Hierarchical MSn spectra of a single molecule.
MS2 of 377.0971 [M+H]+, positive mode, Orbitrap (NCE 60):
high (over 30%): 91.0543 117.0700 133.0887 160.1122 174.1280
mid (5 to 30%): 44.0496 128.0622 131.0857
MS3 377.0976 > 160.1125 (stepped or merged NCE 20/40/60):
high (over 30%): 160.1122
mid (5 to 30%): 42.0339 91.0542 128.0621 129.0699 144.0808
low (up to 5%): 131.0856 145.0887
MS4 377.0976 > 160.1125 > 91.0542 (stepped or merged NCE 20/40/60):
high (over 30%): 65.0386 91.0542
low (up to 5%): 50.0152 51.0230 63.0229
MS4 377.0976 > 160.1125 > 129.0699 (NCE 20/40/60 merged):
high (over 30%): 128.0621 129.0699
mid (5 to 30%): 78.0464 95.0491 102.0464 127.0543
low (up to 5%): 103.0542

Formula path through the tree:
C17H22BrN4O+ -(C6H8BrN3O)-> C11H14N+ -(C4H7N)-> C7H7+
C17H22BrN4O+ -(C6H8BrN3O)-> C11H14N+ -(CH5N)-> C10H9+
{"formula": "C17H21BrN4O", "smiles": "CN1CC(Nc2cnn(C)c(=O)c2Br)CC(c2ccccc2)C1"}
